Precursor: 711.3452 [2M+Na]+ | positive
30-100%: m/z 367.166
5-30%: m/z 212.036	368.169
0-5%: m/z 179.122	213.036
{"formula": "C16H28N2O4S", "rdbe": "4", "smiles": "C(=O)(NCC1CCCS(=O)(=O)C1)N1CCC(OCC2CC2)CC1", "instrument": "Bruker timsTOF Pro 2", "collision_energy": "60 eV", "ccs": "263.2"}
